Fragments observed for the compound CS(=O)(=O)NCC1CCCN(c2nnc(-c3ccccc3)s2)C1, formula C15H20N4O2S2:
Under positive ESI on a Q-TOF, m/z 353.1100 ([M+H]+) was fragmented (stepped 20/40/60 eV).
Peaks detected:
peak 103.0424 6
peak 104.0497 3
peak 141.0489 3
peak 161.0173 9 = C8H5N2S+
peak 190.0439 8 = C9H8N3S+
peak 204.0593 5 = C10H10N3S+
peak 216.0597 9 = C11H10N3S+
peak 244.0908 19 = C13H14N3S+
peak 258.1063 6 = C14H16N3S+
peak 353.1108 100 = C15H21N4O2S2+
CCS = 179.7
